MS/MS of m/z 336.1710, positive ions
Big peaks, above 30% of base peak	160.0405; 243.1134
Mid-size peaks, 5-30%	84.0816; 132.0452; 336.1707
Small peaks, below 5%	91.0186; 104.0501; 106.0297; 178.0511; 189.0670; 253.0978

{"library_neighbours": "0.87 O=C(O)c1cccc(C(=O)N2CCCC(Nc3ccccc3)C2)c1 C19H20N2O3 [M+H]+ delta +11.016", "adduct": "[M+H]+", "candidate_formulas": "C20H21N3O2 (+1.0 ppm), C9H24ClF2N7O2 (-3.2 ppm), C13H26FN5S2 (+7.0 ppm), C15H19F2N7 (-9.8 ppm); 37 CHNOPSFCl formulas within 10 ppm", "formula": "C20H21N3O2", "precursor_ion": "C20H22N3O2+", "fragments": "243.1134 C14H15N2O2+; 160.0405 C9H6NO2+; 132.0452 C8H6NO+", "groups": "amide, aniline nitrogen, benzene ring, piperidine", "smiles": "Cc1nc2c(C(=O)N3CCCC(Nc4ccccc4)C3)cccc2o1", "name": "1-(2-methyl-1,3-benzoxazole-4-carbonyl)-N-phenylpiperidin-3-amine", "instrument": "Bruker timsTOF Pro 2", "collision_energy": "20/40/60 eV combined", "ccs": "175.6"}
